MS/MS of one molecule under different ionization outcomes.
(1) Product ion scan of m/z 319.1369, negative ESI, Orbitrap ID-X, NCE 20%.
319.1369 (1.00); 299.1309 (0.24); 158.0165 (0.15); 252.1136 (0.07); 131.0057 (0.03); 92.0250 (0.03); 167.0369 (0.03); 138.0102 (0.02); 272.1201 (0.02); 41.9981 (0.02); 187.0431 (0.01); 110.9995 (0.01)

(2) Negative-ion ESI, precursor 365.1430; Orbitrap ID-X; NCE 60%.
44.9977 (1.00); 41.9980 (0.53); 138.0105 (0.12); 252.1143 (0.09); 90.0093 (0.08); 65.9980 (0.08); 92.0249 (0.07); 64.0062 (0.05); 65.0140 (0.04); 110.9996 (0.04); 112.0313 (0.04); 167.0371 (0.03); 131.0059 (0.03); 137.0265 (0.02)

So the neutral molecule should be 320.1442 from 319.1369 as [M-H]-, 320.1448 from 365.1430 as [M+HCOO]-.
Q: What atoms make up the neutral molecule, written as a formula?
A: C16H18F2N4O
Q: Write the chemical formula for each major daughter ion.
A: from the [M+HCOO]- precursor, 252.1143 C15H14N3O-; 138.0105 C5HFN3O-; 90.0093 C4N3-; 65.9980 C3NO-; 41.9980 CNO-
Q: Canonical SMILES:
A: c1cccc(C)c1CC1CN(C(=O)Nc2cnn(C(F)F)c2)C1
